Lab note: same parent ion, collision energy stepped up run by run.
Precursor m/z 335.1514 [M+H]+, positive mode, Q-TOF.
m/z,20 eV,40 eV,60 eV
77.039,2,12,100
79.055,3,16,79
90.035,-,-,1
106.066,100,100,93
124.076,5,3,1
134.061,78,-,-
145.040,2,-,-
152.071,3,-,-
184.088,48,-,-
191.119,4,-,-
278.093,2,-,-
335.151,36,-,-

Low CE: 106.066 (C7H8N+) most intense. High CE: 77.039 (C6H5+) most intense.
1. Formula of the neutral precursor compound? C19H18N4O2
2. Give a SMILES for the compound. c1cc(C(=O)NC2CC2)ccc1-c1noc(-c2ccc(C)c(C)n2)n1
